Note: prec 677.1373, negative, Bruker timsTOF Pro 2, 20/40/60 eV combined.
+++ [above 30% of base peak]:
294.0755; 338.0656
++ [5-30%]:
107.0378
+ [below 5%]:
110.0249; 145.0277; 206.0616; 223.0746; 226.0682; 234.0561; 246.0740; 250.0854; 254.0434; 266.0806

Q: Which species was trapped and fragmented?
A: [2M-H]-
Q: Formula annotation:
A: C16H12F3NO4
Q: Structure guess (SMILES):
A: O=C(O)c1coc(C(=O)NC2CC2c2ccccc2C(F)(F)F)c1
